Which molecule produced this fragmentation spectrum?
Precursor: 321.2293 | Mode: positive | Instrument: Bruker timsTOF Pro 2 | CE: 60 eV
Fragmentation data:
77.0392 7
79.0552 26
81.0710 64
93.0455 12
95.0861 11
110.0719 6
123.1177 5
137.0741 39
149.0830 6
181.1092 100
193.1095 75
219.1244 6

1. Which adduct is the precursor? [M+H]+
2. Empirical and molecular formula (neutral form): C17H28N4O2
3. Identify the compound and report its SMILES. CC1(C)CCCC(O)(CNc2cc(N3CCOCC3)ncn2)C1
4. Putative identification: 3,3-dimethyl-1-({[6-(morpholin-4-yl)pyrimidin-4-yl]amino}methyl)cyclohexan-1-ol
